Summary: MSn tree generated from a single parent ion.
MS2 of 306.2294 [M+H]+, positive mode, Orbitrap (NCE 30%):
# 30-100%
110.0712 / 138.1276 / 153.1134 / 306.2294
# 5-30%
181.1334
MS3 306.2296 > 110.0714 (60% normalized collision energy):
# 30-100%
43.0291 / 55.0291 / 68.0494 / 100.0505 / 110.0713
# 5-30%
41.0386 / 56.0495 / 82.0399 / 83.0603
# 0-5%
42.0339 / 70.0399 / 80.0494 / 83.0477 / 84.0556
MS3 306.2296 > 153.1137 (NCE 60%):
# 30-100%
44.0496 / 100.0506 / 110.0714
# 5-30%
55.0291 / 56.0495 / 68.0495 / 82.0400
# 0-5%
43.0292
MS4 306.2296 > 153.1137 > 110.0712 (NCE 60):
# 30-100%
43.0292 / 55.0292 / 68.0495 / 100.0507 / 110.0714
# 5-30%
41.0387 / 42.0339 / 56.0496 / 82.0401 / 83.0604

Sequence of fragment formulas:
C16H28N5O+ -(C11H20N2O)-> C5H8N3+
C16H28N5O+ -(C9H15NO)-> C7H13N4+ -(C2H5N)-> C5H8N3+
1. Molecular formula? C16H27N5O
2. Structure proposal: CN(Cc1nnc2n1CCC2)C(=O)NC1CCCCCCC1
